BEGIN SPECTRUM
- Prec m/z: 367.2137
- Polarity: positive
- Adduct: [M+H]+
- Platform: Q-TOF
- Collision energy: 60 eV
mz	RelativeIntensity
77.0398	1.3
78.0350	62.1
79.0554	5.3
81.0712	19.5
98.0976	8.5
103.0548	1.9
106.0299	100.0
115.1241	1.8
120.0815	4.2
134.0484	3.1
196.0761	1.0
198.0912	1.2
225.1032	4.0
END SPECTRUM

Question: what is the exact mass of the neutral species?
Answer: 366.2056
Question: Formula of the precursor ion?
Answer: C21H27N4O2+
Question: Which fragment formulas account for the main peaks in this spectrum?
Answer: 106.0299 C6H4NO+, 98.0976 C6H12N+, 81.0712 C6H9+, 79.0554 C6H7+, 78.0350 C5H4N+
Question: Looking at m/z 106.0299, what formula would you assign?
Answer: C6H4NO+
Question: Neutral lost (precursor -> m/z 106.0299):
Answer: C15H23N3O
Question: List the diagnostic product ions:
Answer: 120.0815 = phenylalanine immonium
Question: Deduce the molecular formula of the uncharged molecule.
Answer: C21H26N4O2
Question: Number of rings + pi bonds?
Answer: 11
Question: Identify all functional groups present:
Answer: amide; primary amine; benzene ring; pyridine
Question: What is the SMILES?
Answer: NC1CCC(NC(=O)C(Cc2ccccc2)NC(=O)c2cccnc2)CC1
Question: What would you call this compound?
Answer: N-(4-aminocyclohexyl)-3-phenyl-2-[(pyridin-3-yl)formamido]propanamide
